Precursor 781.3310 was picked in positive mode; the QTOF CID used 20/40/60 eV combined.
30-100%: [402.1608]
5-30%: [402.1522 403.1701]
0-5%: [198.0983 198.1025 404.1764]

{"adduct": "[2M+Na]+", "neutral_mass": "379.1696", "formula": "C22H22FN3O2", "groups": "amide; benzene ring; imidazole; aryl fluoride", "smiles": "Cn1c(CCNC(=O)C2CC23CCOc2ccc(F)cc23)nc2ccccc21"}
